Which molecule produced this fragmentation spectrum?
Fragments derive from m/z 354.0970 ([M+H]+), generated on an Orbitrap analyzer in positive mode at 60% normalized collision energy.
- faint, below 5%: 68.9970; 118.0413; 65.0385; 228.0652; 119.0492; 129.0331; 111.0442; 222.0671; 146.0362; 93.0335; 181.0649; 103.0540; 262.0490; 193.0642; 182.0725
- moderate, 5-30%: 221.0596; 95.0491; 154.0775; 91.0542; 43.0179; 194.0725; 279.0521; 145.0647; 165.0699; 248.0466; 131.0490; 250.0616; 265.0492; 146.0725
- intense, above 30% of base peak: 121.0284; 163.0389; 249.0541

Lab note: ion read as [M+H]+, so M = 354.0970 - 1.0073 = 353.0897 Da.
Against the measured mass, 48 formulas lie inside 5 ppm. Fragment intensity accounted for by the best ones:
C19H15NO6 -0.6 ppm, 100%
C10H17FN5O6P -0.9 ppm, 97%
C14H16ClN5O4 +1.8 ppm, 100%
C13H16N5O5P +2.3 ppm, 100%
C12H12FN7O5 +3.8 ppm, 100%
Fragment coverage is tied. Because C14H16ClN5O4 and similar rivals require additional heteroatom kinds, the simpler C19H15NO6 is chosen (-0.6 ppm; RDBE 13).
What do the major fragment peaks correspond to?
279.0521 C16H9NO4+, loss of C3H7O2
249.0541 C16H9O3+, loss of C3H7NO3
221.0596 C15H9O2+, loss of C4H7NO4
163.0389 C9H7O3+, loss of C10H9NO3
121.0284 C7H5O2+, loss of C12H11NO4
91.0542 C7H7+, loss of C12H9NO6; benzyl/tropylium
43.0179 C2H3O+, loss of C17H13NO5
Annotated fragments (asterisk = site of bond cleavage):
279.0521 *c1c(C(*)c2ccc([N+](=O)[O-])cc2)c(=O)oc2ccccc12
249.0541 *c1ccc(C(*)c2c(O)c3ccccc3oc2=O)cc1
163.0389 *c1c(O)c2ccccc2oc1=O
Identity: Acenocoumarol, C19H15NO6, structure CC(=O)CC(c1ccc([N+](=O)[O-])cc1)c1c(O)c2ccccc2oc1=O.
Assign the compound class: Coumarins and derivatives / Hydroxycoumarins
